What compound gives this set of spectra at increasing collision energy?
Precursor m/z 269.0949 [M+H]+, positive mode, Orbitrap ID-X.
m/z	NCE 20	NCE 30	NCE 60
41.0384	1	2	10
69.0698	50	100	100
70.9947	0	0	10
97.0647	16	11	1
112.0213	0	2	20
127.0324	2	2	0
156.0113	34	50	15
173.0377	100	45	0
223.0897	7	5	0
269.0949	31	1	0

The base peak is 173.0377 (C6H9N2O2S+) when the collision energy is low and 69.0698 (C5H9+) when it is high.
FRAGMENTS: 173.0377 C6H9N2O2S+, 156.0113 C6H6NO2S+, 112.0213 C5H6NS+, 97.0647 C6H9O+, 69.0698 C5H9+
FORMULA: C12H16N2O3S
SMILES: O=C(O)Cc1csc(CNC(=O)C2CCCC2)n1
